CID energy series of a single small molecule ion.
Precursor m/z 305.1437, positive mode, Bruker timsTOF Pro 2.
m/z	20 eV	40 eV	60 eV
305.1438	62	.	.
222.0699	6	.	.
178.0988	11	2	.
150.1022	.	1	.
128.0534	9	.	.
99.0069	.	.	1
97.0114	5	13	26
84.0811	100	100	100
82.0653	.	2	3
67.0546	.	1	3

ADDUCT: [M+H]+
FRAGMENTS: 178.0988 C9H12N3O+, 97.0114 C5H5S+, 84.0811 C5H10N+
FORMULA: C15H20N4OS
SMILES: O=C(c1ccn(C2CCCNC2)n1)N(C)Cc1ccsc1
